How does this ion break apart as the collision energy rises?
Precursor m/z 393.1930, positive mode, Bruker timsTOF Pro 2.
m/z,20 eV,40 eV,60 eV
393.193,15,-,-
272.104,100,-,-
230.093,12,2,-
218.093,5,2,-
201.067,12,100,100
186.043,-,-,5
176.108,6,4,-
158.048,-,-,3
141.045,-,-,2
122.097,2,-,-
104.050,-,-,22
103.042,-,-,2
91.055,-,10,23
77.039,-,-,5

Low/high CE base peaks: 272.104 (C14H14N3O3+) / 201.067 (C11H9N2O2+).
Adduct: [M+H]+
Formula: C22H24N4O3
Smiles: COc1cn(-c2ccccc2)nc1C(=O)NCCC(=O)N(C)Cc1ccccc1
